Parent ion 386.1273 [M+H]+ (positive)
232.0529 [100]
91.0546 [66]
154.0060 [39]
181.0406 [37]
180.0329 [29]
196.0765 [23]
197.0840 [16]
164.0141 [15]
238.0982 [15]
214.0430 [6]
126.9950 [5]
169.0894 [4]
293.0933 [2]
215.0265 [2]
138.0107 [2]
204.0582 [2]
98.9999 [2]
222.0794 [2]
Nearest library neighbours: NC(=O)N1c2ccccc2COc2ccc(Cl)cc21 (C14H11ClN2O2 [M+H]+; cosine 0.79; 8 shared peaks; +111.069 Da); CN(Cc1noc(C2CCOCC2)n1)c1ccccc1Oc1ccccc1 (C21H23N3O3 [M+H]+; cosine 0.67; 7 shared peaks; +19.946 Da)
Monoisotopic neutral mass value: 385.1193
Formulas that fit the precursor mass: C13H26Cl2N5O2P (-0.2 ppm), C20H20ClN3O3 (+1.8 ppm), C18H16F5N3O (-3.5 ppm), C14H21F2NO9 (+4.1 ppm); 123 CHNOPSFCl formulas within 10 ppm
Neutral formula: C20H20ClN3O3
Best-matching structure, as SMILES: Clc1ccc(Oc2ccccc2)c(NCc2noc(C3CCOCC3)n2)c1
Which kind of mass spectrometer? Bruker timsTOF Pro 2
Energy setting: 40 eV
Collision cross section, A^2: 198.6
